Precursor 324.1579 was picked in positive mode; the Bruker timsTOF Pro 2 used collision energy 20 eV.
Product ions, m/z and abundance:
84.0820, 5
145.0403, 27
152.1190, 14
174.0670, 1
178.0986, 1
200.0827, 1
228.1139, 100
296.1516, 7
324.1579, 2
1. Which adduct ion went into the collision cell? [M+H]+
2. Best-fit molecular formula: C16H17N7O
3. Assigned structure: O=C(c1ccccc1-n1cnnn1)N1CCCC1Cn1cccn1
